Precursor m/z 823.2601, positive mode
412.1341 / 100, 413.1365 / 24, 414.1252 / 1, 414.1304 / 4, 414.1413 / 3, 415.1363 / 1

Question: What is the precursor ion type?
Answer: [2M+H]+
Question: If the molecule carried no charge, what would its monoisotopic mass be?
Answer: 411.1253
Question: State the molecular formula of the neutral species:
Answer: C21H21N3O4S
Question: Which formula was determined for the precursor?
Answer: C42H43N6O8S2+
Question: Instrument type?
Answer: Bruker timsTOF Pro 2
Question: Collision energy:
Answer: 20 eV
Question: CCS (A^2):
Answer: 268.9
